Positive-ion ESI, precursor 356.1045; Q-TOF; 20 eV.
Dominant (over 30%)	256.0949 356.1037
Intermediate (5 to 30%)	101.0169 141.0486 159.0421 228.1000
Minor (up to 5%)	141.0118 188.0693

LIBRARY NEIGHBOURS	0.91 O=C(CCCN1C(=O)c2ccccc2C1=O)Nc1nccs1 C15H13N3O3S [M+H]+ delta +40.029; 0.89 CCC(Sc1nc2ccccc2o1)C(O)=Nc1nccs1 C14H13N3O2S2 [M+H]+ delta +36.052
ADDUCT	[M+H]+
FORMULA	C16H16F3N3OS
FRAGMENTS	256.0949 C13H13F3NO+, 228.1000 C12H13F3N+, 101.0169 C3H5N2S+
GROUPS	amide; tertiary amine; benzene ring; thiazole; trifluoromethyl
SMILES	C(F)(F)(F)c1ccc(CN(CC(=O)Nc2nccs2)C2CC2)cc1
